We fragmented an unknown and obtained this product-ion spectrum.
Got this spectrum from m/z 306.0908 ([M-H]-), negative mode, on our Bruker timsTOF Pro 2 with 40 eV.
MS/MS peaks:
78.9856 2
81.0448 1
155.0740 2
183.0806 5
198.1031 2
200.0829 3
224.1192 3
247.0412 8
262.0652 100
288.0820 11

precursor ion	C14H16N3O3S-
formula	C14H17N3O3S
rdbe	8
smiles	CC(O)CS(=O)(=O)c1nc(-c2ccc3c(c2)CCC3)n[nH]1
name	1-{[3-(2,3-dihydro-1H-inden-5-yl)-1H-1,2,4-triazol-5-yl]sulfonyl}propan-2-ol
